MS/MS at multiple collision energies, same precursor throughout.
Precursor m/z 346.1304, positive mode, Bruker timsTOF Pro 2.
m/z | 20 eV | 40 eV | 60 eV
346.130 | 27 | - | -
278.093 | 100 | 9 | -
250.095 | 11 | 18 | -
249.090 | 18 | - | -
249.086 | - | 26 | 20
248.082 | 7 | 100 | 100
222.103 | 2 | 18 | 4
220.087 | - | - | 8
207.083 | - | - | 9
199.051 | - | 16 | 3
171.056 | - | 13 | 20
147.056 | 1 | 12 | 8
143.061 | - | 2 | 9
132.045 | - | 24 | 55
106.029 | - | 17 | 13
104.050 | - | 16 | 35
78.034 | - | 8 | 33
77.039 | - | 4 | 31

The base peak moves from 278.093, C16H12N3O2+, at the lowest energy to 248.082, C15H10N3O+, at the highest.
- Determine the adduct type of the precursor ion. [M+H]+
- Neutral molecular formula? C19H15N5O2
- Molecular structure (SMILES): O=C(Nc1cccc(Cn2cccn2)c1)c1cc(-c2cccnc2)on1
